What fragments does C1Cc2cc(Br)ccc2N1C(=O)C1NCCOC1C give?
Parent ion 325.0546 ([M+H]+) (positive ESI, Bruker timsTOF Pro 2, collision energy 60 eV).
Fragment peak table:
m/z 119.0730;5, 118.0655;9, 117.0563;3, 100.0761;100, 85.0525;3, 83.0493;3, 82.0655;36, 80.0496;10, 72.0813;16, 70.0654;8, 67.0418;4.
